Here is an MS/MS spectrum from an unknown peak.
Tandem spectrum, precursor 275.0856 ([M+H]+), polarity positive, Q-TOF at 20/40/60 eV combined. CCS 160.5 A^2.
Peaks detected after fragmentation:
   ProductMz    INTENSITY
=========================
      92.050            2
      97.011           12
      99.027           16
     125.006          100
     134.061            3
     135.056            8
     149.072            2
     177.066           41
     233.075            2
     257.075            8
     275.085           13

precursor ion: C14H15N2O2S+
fragments: 177.066 C9H9N2O2+, 125.006 C6H5OS+, 99.027 C5H7S+
formula: C14H14N2O2S
smiles: CC(=O)Nc1cccc(NC(=O)c2sccc2C)c1
